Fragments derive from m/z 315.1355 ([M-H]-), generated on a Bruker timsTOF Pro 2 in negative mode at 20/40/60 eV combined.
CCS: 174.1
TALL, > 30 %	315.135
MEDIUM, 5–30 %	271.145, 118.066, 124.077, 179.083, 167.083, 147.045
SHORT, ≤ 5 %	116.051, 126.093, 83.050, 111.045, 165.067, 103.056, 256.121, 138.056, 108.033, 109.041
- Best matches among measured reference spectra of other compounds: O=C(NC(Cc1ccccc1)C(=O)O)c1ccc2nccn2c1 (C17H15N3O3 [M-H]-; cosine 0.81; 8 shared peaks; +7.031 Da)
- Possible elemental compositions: C17H26ClFS (0.0 ppm), C17H20N2O4 (+1.5 ppm), C15H25O5P (-3.7 ppm), C17H23ClF2O (+7.0 ppm), C13H16N8O2 (+10.0 ppm); 47 CHNOPSFCl formulas within 10 ppm
- Deduce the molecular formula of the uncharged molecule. C17H20N2O4
- Composition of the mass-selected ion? C17H19N2O4-
- Label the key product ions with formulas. 271.145 C16H19N2O2-; 179.083 C9H11N2O2-; 167.083 C8H11N2O2-; 124.077 C7H10NO-; 118.066 C8H8N-
- Which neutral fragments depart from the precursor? CO2 (carbon dioxide) to 271.145
- Number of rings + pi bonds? 9
- Annotated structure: Cc1noc(C(C)C)c1C(=O)NC(Cc1ccccc1)C(=O)O
